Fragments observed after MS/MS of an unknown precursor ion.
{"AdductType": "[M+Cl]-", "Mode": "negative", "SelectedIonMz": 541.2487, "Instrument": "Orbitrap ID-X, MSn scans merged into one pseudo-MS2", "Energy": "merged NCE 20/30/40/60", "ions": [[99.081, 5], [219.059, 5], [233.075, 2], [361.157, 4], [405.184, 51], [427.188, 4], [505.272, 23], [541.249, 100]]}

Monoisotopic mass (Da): 506.2814
Determine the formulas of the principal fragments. 505.272 C27H41N2O5S-
What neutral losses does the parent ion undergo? ClH (hydrogen chloride) to 505.272
Give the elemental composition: C27H42N2O5S
What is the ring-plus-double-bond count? 8
Predicted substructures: lactam, ketone, alcohol, thiazole, epoxide
Deduced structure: C1C(=O)NC(C(C)=Cc2csc(C)n2)CC2OC2(C)CCCC(C)C(O)C(C)C(=O)C(C)(C)C1O
Identified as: Ixabepilone
